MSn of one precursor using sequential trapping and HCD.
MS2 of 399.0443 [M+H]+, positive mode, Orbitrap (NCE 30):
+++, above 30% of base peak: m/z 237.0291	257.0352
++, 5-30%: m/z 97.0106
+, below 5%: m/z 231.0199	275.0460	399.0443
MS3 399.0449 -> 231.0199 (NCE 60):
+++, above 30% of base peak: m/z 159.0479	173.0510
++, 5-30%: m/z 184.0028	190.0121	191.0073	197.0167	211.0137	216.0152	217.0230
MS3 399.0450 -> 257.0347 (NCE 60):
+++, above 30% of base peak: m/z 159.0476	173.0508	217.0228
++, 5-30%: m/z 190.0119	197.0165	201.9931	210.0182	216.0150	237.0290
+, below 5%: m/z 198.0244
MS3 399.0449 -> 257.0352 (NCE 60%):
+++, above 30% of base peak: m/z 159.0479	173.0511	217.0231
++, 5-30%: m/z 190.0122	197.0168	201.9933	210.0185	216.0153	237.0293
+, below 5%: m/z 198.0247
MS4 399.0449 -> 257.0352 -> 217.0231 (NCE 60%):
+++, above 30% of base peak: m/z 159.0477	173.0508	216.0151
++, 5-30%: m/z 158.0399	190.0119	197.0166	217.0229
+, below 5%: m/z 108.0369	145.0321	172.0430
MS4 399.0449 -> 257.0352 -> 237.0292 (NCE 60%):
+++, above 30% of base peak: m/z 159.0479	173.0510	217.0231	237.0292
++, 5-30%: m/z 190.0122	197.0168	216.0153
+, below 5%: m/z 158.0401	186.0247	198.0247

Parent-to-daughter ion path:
C17H14F3N2O2S2+ -(C8H8O2S)-> C9H6F3N2S+
C17H14F3N2O2S2+ -(C6H6O2S)-> C11H8F3N2S+ -(F2H2)-> C11H6FN2S+
C17H14F3N2O2S2+ -(C6H6O2S)-> C11H8F3N2S+ -(FH)-> C11H7F2N2S+
{"formula": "C17H13F3N2O2S2", "smiles": "O=C(Cc1cccs1)OC1CN(c2nc3c(C(F)(F)F)cccc3s2)C1"}
